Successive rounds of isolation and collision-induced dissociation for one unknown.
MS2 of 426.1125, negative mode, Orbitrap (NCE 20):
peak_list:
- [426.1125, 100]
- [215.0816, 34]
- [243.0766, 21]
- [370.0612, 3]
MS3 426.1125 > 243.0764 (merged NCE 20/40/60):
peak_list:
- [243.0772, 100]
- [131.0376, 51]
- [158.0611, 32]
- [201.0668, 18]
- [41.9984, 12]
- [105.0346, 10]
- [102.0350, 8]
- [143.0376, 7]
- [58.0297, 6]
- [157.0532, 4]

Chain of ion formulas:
C21H20N3O5S- -(C8H9NO2S)-> C13H11N2O3-
Q: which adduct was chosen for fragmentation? [M-H]-
Which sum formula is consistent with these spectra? C21H21N3O5S
Give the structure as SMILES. COc1ccc(-c2c(C)noc2NC(C)=O)cc1S(=O)(=O)N1CCc2ccccc21
So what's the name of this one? N-{4-[3-(2,3-DIHYDRO-1H-INDOLE-1-SULFONYL)-4-METHOXYPHENYL]-3-METHYL-1,2-OXAZOL-5-YL}ACETAMIDE
